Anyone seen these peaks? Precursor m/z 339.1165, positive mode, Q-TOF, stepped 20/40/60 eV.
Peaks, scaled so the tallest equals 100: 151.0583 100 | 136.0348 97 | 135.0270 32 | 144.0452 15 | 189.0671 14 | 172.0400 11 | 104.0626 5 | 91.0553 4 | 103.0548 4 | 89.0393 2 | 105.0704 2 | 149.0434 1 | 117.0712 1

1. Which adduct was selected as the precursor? [M+H]+
2. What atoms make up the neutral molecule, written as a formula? C19H18N2O2S
3. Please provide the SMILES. CSc1ccccc1C(C)NC(=O)c1cc2ccccc2c(=O)[nH]1
